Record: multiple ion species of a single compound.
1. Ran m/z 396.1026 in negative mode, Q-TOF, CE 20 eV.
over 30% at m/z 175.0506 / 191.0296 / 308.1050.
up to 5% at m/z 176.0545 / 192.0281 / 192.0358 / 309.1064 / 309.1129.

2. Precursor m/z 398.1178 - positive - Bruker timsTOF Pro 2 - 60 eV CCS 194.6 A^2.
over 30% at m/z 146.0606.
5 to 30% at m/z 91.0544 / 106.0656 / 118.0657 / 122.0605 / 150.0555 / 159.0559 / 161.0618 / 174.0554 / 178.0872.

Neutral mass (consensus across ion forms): 397.1099 from 396.1026 as [M-H]-, 397.1105 from 398.1178 as [M+H]+
1. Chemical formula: C20H19N3O4S
2. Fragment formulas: from the [M+H]+ precursor, 178.0872 C10H12NO2+, 159.0559 C9H7N2O+, 150.0555 C8H8NO2+, 146.0606 C9H8NO+, 122.0605 C7H8NO+
3. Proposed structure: CC(Sc1nc2ccccc2c(=O)n1C)C(=O)Nc1ccc2c(c1)OCCO2
